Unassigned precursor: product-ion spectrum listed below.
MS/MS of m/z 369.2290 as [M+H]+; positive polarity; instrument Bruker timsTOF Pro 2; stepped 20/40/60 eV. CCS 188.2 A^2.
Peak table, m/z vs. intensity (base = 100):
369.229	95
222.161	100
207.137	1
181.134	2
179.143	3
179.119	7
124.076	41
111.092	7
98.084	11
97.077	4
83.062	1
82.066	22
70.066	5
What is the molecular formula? C21H28N4O2. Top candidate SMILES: C(Cc1c(C)noc1C)N1CCN(CC(=O)N2CCc3ccccc32)CC1.
